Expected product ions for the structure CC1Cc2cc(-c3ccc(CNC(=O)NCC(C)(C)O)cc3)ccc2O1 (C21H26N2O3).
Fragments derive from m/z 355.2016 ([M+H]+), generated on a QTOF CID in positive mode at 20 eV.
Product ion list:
strong (>30%): 337.1917 [C21H25N2O2+] 223.1123 [C16H15O+]
medium (5-30%): 127.0875 [C6H11N2O+] 90.0924 [C4H12NO+]
weak (<5%): 355.2021 [C21H27N2O3+] 72.0821 [C4H10N+]
CCS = 195.8
